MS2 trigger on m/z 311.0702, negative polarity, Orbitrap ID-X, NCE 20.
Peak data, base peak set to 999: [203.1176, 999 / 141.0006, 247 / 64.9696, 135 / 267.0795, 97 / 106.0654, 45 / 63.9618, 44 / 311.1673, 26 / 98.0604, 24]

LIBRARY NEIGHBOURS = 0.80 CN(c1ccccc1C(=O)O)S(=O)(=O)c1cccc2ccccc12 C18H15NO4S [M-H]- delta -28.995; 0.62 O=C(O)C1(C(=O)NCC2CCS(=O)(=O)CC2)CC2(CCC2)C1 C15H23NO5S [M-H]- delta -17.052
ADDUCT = [M-H]-
FORMULA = C13H16N2O5S
FRAGMENTS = 267.0795 C12H15N2O3S-, 141.0006 C6H5O2S-, 64.9696 HO2S-, 63.9618 O2S-
SMILES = c1ccc(S(=O)(=O)N2CCCC2C(=O)NC)c(C(=O)O)c1
